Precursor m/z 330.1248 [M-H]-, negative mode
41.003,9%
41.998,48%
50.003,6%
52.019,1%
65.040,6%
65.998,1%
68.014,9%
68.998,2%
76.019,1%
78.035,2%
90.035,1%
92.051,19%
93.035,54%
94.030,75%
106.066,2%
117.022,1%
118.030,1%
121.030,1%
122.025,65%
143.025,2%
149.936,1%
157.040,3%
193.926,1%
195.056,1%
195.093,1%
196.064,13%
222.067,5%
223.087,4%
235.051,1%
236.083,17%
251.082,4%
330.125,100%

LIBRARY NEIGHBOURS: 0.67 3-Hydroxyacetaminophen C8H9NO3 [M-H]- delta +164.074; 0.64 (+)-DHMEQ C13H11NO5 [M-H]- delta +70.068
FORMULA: C20H17N3O2
SMILES: CN(C(=O)c1ccc(NC(=O)c2ccncc2)cc1)c1ccccc1
INSTRUMENT: Orbitrap ID-X, MSn scans merged into one pseudo-MS2
COLLISION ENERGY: merged NCE 20/40/45/60
